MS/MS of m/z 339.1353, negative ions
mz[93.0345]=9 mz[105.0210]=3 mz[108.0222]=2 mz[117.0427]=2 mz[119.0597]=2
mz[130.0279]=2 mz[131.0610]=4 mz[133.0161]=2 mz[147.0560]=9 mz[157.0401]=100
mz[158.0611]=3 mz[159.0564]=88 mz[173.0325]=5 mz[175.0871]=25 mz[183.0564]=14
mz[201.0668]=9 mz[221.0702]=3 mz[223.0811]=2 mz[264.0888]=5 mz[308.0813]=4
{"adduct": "[M-H]-", "candidate_formulas": "C19H20N2O4 (+0.8 ppm), C16H21FN2O5 (-2.6 ppm), C12H25N2O7P (+7.8 ppm); 64 CHNOPSFCl formulas within 10 ppm", "formula": "C19H20N2O4", "fragments": "201.0668 C11H9N2O2-; 183.0564 C11H7N2O-; 175.0871 C10H11N2O-; 159.0564 C9H7N2O-; 157.0401 C9H5N2O-", "smiles": "COc1cccc(C(=O)Nc2ccc3c(c2)CCCC(=O)N3)c1OC", "instrument": "Bruker timsTOF Pro 2", "collision_energy": "60 eV", "ccs": "190.2"}
